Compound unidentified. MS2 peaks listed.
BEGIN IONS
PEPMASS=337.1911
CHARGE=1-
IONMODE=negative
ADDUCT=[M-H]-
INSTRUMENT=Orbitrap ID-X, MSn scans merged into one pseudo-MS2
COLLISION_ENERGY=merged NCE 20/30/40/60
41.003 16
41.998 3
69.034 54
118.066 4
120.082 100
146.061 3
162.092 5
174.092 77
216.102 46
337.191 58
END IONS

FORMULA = C21H26N2O2
SMILES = Cc1ccc(NC(=O)CCCC(=O)Nc2ccc(C)c(C)c2)cc1C
